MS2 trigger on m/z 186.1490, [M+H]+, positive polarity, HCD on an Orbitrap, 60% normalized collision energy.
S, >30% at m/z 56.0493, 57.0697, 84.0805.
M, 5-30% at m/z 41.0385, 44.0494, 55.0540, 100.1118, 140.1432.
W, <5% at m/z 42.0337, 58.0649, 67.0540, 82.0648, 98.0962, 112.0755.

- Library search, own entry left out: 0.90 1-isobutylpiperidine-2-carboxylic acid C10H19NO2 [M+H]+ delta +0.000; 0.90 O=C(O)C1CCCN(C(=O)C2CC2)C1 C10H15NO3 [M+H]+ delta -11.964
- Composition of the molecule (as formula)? C10H19NO2
- Proposed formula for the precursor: C10H20NO2+
- Loss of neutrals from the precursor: CH2O2 (formic acid (or H2O + CO)) to 140.1432
- Which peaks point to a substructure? 84.0805 = tetrahydropyridinium (piperidine type); 57.0697 = butyl cation
- In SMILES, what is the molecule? CC(C)CN1CCCC(C(=O)O)C1
